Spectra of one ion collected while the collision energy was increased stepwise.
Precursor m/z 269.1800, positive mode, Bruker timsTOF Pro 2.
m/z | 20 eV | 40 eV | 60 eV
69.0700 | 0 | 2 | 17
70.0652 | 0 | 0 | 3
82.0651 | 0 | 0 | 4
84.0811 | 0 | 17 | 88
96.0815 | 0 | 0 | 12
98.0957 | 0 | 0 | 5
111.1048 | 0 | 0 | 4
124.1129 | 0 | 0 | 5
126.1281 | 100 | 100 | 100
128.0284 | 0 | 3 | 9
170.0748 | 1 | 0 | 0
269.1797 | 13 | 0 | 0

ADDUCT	[M+H]+
FRAGMENTS	126.1281 C8H16N+, 96.0815 C6H10N+, 84.0811 C5H10N+, 69.0700 C5H9+
FORMULA	C13H24N4S
SMILES	CC1CCN(CCSc2nncn2C(C)C)CC1
